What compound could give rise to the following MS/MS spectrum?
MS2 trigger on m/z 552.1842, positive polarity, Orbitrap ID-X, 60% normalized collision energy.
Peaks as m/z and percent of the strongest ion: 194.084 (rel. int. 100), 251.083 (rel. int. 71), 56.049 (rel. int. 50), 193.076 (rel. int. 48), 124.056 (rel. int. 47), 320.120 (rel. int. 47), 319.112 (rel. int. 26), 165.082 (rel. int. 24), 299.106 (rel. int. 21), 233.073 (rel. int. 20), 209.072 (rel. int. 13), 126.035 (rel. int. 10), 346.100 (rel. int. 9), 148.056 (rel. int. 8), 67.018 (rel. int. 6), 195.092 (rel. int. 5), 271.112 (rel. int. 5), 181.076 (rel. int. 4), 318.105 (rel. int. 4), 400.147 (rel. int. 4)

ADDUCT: [M+H]+
NEUTRAL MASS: 551.1769
PRECURSOR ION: C31H24F2N5O3+
FRAGMENTS: 233.073 C12H10FN2O2+, 193.076 C13H9N2+, 165.082 C9H10FN2+
FORMULA: C31H23F2N5O3
RDBE: 22
GROUPS: amide; benzene ring; pyridine; pyrazole; aryl fluoride
SMILES: Cc1c(C(=O)Nc2ccc(Oc3ccnc4[nH]cc(-c5ccccc5)c34)c(F)c2)c(=O)n(-c2ccc(F)cc2)n1C
